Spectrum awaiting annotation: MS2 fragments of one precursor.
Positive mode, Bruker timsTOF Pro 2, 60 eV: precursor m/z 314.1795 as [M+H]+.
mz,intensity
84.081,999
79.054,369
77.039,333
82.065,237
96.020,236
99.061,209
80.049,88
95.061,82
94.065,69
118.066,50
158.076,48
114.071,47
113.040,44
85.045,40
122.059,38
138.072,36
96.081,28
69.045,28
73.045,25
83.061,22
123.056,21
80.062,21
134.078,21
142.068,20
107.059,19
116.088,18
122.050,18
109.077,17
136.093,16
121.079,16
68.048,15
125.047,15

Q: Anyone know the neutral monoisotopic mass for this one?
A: 313.1714
Q: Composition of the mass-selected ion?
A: C14H22F2N5O+
Q: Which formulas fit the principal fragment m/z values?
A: 84.081 C5H10N+, 82.065 C5H8N+, 79.054 C6H7+
Q: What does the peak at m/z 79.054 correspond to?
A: C6H7+
Q: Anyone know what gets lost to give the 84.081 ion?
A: C9H12F2N4O
Q: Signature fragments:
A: 84.081 = tetrahydropyridinium (piperidine type)
Q: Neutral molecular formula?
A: C14H21F2N5O
Q: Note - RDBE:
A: 6
Q: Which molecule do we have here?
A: 4,4-difluoro-2-methyl-1-[1-(piperidin-4-yl)-1H-1,2,3-triazole-5-carbonyl]piperidine
Q: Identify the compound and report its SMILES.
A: CC1CC(F)(F)CCN1C(=O)c1cnnn1C1CCNCC1
